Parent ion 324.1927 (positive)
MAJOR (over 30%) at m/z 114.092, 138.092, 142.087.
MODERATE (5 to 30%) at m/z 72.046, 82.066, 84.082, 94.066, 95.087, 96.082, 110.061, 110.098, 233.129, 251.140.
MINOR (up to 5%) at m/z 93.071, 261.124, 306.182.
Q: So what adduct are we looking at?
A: [M+H]+
Q: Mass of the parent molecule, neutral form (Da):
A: 323.1845
Q: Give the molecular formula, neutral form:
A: C16H25N3O4
Q: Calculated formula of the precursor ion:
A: C16H26N3O4+
Q: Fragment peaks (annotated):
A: 233.129 C13H17N2O2+; 142.087 C7H12NO2+; 138.092 C8H12NO+; 114.092 C6H12NO+; 82.066 C5H8N+
Q: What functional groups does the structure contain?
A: amide, lactam
Q: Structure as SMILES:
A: CN(C)C(=O)C1CCC(C(=O)NC2CCC(=O)NC23CCC3)O1
Q: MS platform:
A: Bruker timsTOF Pro 2
Q: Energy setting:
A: 40 eV
Q: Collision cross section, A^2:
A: 180.6
